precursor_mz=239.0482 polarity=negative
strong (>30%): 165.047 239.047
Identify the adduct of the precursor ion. [M-H]-. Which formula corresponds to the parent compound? C12H13ClO3. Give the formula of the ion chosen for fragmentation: C12H12ClO3-. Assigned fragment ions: 165.047 C10H10Cl-. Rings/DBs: 6. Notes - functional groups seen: carboxylic acid, benzene ring, aryl chloride. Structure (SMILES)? O=C(O)C1(Cc2cccc(Cl)c2)CCOC1. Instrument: Orbitrap ID-X. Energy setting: NCE 20.
